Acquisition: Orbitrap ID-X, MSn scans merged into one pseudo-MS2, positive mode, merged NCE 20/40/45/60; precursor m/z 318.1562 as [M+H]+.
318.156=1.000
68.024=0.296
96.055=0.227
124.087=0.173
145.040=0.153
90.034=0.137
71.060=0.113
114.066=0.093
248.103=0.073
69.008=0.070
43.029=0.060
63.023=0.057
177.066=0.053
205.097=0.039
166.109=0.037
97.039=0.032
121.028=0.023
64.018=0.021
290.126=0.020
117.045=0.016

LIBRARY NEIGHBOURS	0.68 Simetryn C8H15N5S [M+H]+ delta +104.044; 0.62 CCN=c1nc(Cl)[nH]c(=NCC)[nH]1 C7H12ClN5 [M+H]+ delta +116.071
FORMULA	C15H19N5O3
PRECURSOR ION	C15H20N5O3+
FRAGMENTS	166.109 C7H12N5+, 63.023 C5H3+
SMILES	CCNc1nc(NCC)nc(Oc2ccc(C(=O)OC)cc2)n1
